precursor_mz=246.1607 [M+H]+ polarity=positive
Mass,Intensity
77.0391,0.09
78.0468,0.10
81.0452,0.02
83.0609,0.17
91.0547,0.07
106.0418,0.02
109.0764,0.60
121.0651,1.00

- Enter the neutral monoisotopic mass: 245.1528
- So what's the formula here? C14H19N3O
- Marker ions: 121.0651 = methoxybenzyl; 91.0547 = benzyl/tropylium; 77.0391 = phenyl
- Proposed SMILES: COc1ccc(CNC(C)c2nccn2C)cc1
- Which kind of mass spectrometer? Bruker timsTOF Pro 2
- Energy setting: 20/40/60 eV combined
- Collision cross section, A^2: 153.4
